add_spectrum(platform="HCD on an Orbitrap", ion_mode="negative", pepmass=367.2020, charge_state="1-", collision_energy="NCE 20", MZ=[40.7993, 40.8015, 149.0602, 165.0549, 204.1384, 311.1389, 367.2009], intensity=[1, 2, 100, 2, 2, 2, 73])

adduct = [M-H]-
neutral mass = 368.2100
formula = C22H28N2O3
class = Benzoic acids and derivatives
smiles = COc1cccc(C(=O)NN(C(=O)c2cc(C)cc(C)c2)C(C)(C)C)c1C
name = Methoxyfenozide
